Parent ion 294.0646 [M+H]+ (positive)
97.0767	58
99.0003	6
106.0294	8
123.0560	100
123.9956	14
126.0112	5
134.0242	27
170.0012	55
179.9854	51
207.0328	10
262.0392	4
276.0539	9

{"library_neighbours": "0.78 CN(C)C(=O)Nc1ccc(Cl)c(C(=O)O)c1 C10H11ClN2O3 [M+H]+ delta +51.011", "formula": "C13H12ClN3O3", "precursor_ion": "C13H13ClN3O3+", "fragments": "179.9854 C8H3ClNO2+, 170.0012 C7H5ClNO2+, 134.0242 C7H4NO2+, 123.0560 C6H7N2O+, 97.0767 C5H9N2+", "smiles": "Cc1cc(C(=O)Nc2ccc(Cl)c(C(=O)O)c2)n(C)n1", "name": "2-chloro-5-(1,3-dimethyl-1H-pyrazole-5-amido)benzoic acid", "instrument": "Bruker timsTOF Pro 2", "collision_energy": "40 eV", "ccs": "170.8"}
